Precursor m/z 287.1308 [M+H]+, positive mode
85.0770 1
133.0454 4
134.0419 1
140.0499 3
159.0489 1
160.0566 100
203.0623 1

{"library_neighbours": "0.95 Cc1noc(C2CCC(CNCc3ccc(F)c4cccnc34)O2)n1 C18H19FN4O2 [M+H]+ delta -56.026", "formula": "C15H15FN4O", "rdbe": "10", "smiles": "CCCc1nnc(NCc2cc(F)cc3cccnc23)o1", "instrument": "Bruker timsTOF Pro 2", "collision_energy": "40 eV", "ccs": "164.6"}
